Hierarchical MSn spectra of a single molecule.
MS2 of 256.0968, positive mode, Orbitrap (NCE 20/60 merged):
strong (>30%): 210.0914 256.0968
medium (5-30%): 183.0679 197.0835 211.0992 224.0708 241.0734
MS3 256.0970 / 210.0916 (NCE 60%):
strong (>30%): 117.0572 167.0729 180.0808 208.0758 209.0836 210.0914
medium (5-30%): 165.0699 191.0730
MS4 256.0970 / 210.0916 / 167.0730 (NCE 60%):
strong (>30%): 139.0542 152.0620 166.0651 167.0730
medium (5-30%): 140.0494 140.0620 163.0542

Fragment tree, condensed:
C15H14NO3+, minus CH2O2 gives C14H12NO+, minus C2H3O gives C12H9N+
Question: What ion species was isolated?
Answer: [M+H]+
Question: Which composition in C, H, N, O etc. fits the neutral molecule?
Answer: C15H13NO3
Question: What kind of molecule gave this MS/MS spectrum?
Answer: Organoheterocyclic compounds > Benzopyrans > 1-benzopyrans
Question: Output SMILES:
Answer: CC(C(=O)O)c1ccc2c(c1)Cc1cccnc1O2
Question: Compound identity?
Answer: pranoprofen
